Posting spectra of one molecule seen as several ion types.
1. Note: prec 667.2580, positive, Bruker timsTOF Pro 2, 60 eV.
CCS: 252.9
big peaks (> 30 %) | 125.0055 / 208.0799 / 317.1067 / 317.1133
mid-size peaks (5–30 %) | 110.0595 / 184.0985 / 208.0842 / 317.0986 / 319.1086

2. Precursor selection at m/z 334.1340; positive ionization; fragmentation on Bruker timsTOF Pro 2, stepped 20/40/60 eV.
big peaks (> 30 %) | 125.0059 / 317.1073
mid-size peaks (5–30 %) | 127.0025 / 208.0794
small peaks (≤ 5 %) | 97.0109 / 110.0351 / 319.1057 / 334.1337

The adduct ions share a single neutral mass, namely 333.1254 from 667.2580 as [2M+H]+, 333.1267 from 334.1340 as [M+H]+.
What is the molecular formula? C15H19N5O2S
Q: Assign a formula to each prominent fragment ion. from the [2M+H]+ precursor, 317.1067 C15H17N4O2S+, 208.0842 C8H10N5O2+, 208.0799 C11H14NOS+, 125.0055 C6H5OS+, 110.0595 C6H8NO+
Annotation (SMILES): Cc1csc(C(=O)N2CCC(n3cnc(C(N)=O)c3N)CC2)c1
